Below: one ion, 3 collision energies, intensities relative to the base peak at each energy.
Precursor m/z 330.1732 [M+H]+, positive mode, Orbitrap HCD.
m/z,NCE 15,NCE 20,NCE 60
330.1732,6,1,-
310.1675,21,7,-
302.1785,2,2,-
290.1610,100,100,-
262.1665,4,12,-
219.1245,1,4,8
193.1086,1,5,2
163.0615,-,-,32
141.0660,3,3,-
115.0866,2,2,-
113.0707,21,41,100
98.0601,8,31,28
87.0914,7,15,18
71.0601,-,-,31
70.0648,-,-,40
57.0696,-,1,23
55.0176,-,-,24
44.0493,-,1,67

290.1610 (C14H20N5O2+) is most intense at low collision energy but is overtaken by 113.0707 (C5H9N2O+) at high collision energy.
1. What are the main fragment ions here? 310.1675 C14H21FN5O2+, 290.1610 C14H20N5O2+, 262.1665 C13H20N5O+, 113.0707 C5H9N2O+, 98.0601 C5H8NO+, 87.0914 C4H11N2+, 71.0601 C3H7N2+, 70.0648 C4H8N+
2. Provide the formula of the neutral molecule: C14H21F2N5O2
3. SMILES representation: CC(C)Cn1ncc(NC(=O)N2CCNC(=O)C2C)c1C(F)F
